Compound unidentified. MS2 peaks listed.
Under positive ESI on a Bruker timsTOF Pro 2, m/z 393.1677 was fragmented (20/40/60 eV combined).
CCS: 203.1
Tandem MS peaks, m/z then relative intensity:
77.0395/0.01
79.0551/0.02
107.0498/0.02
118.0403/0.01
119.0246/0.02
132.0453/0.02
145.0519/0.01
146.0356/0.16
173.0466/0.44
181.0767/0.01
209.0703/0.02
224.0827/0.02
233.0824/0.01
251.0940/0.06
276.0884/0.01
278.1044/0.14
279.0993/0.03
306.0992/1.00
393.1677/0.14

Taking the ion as [M+H]+, the neutral mass is 393.1677 - 1.0073 = 392.1604 Da.
Got 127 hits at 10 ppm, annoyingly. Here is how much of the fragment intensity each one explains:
C13H26ClN8O2P -0.2 ppm, 99%
C11H22FN10O3P +1.6 ppm, 100%
C20H20N6O3 +1.9 ppm, 100%
C18H25N4O4P -2.3 ppm, 99%
C19H25ClN4O3 -2.8 ppm, 98%
Coverage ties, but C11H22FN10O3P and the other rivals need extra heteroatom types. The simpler C20H20N6O3 is right (+1.9 ppm; RDBE 14).
Peak-by-peak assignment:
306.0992 C16H12N5O2+, loss of morpholine (C4H9NO)
279.0993 C14H11N6O+, loss of C6H10O2
278.1044 C15H12N5O+, loss of C5H9NO2
173.0466 C8H5N4O+, loss of C12H16N2O2
Product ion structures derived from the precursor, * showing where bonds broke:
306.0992 *C(=O)c1cc(NC(=O)c2ccc(-n3cncn3)nc2)ccc1C
278.1044 *c1cc(NC(=O)c2ccc(-n3cncn3)nc2)ccc1C
173.0466 *C(=O)c1ccc(-n2cncn2)nc1
These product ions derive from Cc1ccc(NC(=O)c2ccc(-n3cncn3)nc2)cc1C(=O)N1CCOCC1, molecular formula C20H20N6O3.
